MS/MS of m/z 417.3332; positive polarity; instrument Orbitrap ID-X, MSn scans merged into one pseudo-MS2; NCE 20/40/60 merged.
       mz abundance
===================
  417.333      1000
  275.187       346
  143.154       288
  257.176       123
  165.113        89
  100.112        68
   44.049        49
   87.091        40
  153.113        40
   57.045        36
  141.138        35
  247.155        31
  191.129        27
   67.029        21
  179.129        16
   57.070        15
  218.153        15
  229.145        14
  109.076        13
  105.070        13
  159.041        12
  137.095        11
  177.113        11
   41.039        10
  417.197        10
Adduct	[M+H]+
Formula	C23H40N6O
Fragments	275.187 C15H23N4O+, 257.176 C15H21N4+, 165.113 C8H13N4+, 153.113 C7H13N4+, 143.154 C8H19N2+, 100.112 C6H14N+, 87.091 C4H11N2+, 44.049 C2H6N+
Smiles	CCCCN1CCN(C(=O)CCC2CCN(c3cc(NCCC)ncn3)CC2)CC1
Name	1-(4-BUTYLPIPERAZIN-1-YL)-3-{1-[6-(PROPYLAMINO)PYRIMIDIN-4-YL]PIPERIDIN-4-YL}PROPAN-1-ONE
